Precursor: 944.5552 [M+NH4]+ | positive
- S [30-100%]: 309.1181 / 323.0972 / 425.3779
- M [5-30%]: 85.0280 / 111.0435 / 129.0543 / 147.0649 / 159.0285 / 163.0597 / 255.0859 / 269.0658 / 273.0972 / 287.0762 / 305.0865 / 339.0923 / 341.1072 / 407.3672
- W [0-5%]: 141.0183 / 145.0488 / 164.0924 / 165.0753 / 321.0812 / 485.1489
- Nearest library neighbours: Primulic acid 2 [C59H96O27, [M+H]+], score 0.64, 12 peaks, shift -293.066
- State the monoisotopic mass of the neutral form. 926.5239
- what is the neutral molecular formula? C48H78O17
- Determine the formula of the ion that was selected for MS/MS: C48H82NO17+
- Which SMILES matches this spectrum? C12CC(C)(C)CC(O)C1(C)CCC1(C)C2=CCC2C3(C)CCC(OC4OC(C(=O)O)C(O)C(O)C4OC4OC(CO)C(O)C(O)C4OC4OC(C)C(O)C(O)C4O)C(C)(C)C3CCC21C
- In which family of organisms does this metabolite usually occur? Fabaceae
- MS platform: Orbitrap ID-X
- Which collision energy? NCE 15%
